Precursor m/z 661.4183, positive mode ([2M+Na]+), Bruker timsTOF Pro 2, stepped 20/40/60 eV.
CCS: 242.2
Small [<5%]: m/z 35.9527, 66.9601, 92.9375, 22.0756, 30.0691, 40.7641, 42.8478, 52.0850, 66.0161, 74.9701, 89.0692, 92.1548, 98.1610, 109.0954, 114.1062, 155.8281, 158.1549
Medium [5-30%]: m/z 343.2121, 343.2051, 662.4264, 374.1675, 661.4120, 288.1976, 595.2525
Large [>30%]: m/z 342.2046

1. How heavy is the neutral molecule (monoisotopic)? 319.2147
2. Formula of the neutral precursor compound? C19H29NO3
3. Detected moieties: amide, methoxy, benzene ring
4. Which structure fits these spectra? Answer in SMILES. O1CCCC(CNC(=O)C(C)(OC)c2ccccc2)C1C(C)C
